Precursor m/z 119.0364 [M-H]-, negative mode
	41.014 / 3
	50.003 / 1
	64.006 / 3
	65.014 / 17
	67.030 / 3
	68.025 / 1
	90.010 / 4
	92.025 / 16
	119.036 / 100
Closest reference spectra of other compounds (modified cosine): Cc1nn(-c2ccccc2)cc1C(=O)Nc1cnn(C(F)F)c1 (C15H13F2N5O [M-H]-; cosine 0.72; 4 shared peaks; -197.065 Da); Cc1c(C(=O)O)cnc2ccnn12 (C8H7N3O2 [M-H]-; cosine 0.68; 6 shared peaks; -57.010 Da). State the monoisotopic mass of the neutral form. 120.0436. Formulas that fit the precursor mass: C5H4N4 (+0.7 ppm). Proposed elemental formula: C5H4N4. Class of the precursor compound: Purines and purine derivatives. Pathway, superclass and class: Alkaloids / Pseudoalkaloids. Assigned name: Purine. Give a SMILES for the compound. [nH]1cnc2ncncc12. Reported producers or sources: Panax ginseng, Homo sapiens. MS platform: Orbitrap ID-X, MSn scans merged into one pseudo-MS2. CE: merged NCE 20/40/60.
